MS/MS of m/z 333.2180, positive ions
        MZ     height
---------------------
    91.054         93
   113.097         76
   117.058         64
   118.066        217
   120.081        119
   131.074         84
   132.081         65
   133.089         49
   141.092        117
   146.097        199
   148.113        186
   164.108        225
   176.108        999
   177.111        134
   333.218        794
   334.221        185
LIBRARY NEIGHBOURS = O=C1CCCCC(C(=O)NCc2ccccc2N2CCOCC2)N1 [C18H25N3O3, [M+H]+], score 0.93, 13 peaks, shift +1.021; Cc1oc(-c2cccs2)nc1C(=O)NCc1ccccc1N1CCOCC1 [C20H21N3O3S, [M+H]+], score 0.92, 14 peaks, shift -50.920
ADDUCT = [M+H]+
NEUTRAL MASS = 332.2100
FORMULA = C19H28N2O3
FRAGMENTS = 176.108 C11H14NO+, 164.108 C10H14NO+, 148.113 C10H14N+, 146.097 C10H12N+, 118.066 C8H8N+
SMILES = N1(c2ccccc2CNC(=O)C2CCCOC2CC)CCOCC1
NAME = 2-ethyl-N-{[2-(morpholin-4-yl)phenyl]methyl}oxane-3-carboxamide
INSTRUMENT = Bruker timsTOF Pro 2
COLLISION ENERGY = stepped 20/40/60 eV
CCS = 179.4
